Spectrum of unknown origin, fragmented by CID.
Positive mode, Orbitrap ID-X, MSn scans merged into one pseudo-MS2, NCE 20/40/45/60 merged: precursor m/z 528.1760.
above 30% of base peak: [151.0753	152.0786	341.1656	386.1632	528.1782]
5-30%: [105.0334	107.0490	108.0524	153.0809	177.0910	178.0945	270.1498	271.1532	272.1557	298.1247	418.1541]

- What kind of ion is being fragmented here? [M]+
- Which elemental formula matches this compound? C29H26N3O7+
- In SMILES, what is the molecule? CN(C)c1ccc2c(-c3ccc(C(=O)ON4C(=O)CCC4=O)cc3C(=O)O)c3ccc(=[N+](C)C)cc-3oc2c1
